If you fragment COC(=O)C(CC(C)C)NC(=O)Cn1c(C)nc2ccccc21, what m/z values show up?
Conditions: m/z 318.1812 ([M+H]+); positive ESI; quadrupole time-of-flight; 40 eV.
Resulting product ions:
strong (>30%): 133.0773 145.0772 173.0721 258.1606
medium (5-30%): 202.0977 216.1131 318.1811
weak (<5%): 84.0815 88.0398 92.0506 98.0972 131.0615 190.0980
CCS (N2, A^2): 181.3
